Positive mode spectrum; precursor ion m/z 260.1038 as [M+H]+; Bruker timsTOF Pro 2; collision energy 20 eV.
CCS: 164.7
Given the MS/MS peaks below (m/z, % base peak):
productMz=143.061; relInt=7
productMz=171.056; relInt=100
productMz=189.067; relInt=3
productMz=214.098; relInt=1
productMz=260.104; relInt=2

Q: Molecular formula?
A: C13H13N3O3
Q: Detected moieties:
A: carboxylic acid, amide, benzene ring, pyrazole
Q: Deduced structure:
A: OC(=O)C(C)NC(=O)c1cccc(-n2cccn2)c1
